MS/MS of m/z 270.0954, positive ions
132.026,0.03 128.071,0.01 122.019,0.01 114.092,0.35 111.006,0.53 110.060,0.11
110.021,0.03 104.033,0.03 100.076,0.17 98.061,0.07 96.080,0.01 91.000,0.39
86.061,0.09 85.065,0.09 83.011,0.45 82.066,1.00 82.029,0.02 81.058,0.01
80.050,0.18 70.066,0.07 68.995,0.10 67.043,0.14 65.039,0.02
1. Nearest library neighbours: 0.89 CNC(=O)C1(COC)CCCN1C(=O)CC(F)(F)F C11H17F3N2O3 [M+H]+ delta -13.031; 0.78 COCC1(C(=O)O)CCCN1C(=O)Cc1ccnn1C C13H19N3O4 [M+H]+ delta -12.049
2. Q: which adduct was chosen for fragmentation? [M+H]+
3. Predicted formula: C10H14F3NO4
4. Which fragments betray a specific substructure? 70.066 = pyrrolinium (proline/pyrrolidine immonium)
5. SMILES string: COCC1(C(=O)O)CCCN1C(=O)CC(F)(F)F
6. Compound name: 2-(methoxymethyl)-1-(3,3,3-trifluoropropanoyl)pyrrolidine-2-carboxylic acid
7. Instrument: Bruker timsTOF Pro 2
8. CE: 60 eV
9. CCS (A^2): 148.3
